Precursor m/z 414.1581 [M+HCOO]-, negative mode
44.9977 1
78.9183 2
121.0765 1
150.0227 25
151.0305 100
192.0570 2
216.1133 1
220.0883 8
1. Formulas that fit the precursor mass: C19H20FN5O2 (-0.6 ppm), C13H25ClF5N3O (-2.0 ppm), C18H24FNO6 (+3.1 ppm), C22H27NS2 (+3.8 ppm); 31 CHNOPSFCl formulas within 5 ppm
2. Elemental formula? C19H20FN5O2
3. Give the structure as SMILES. O=C(c1n[nH]c2c1CCCC2)N1CCC(Nc2nc3c(F)cccc3o2)C1
4. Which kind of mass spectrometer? Orbitrap ID-X
5. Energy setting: NCE 60%
